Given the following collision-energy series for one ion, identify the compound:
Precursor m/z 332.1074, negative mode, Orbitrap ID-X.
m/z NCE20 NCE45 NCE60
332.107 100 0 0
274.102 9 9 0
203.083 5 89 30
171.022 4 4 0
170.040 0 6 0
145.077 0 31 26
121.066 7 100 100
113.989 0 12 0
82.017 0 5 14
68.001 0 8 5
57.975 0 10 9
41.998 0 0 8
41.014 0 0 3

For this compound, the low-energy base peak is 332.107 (C16H18N3O3S-) and the high-energy base peak is 121.066 (C8H9O-).
adduct	[M-H]-
formula	C16H19N3O3S
smiles	Cc1cccc(C)c1OCC(=O)Nc1nnc(C2CCCO2)s1
